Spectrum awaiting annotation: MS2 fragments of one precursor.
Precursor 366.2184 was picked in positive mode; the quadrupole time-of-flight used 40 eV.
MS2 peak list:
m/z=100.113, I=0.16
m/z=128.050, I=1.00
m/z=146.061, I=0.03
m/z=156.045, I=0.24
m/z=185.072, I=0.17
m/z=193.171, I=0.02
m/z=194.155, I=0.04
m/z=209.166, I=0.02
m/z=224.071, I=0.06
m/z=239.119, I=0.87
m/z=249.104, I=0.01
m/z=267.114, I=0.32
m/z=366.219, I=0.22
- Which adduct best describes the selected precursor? [M+H]+
- Candidate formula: C22H27N3O2
- Which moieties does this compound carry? amide, benzene ring, pyridine, piperidine
- Annotated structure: O=C(c1nccc2ccccc12)N1CCC(C(=O)N2CCCCCC2)CC1
- Known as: 1-[4-(azepane-1-carbonyl)piperidine-1-carbonyl]isoquinoline
